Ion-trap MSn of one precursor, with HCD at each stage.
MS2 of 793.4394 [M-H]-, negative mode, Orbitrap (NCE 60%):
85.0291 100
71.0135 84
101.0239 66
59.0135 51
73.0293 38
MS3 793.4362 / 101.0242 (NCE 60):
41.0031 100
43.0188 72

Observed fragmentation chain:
C42H65O14-, minus C38H60O11 gives C4H5O3-
- State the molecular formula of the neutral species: C42H66O14
- What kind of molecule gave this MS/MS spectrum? Terpene glycosides
- Candidate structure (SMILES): C1(OC2C(O)C(C)OC(OC3CCC4(C)C(CCC5(C)C4CC=C4C6C(C)C(C)CCC6(C(=O)O)CCC45C(=O)O)C3(C)C)C2O)OC(CO)C(O)C(O)C1O
- Can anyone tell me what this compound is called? Quinovic acid glycoside 2
- Organism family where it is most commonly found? Rubiaceae
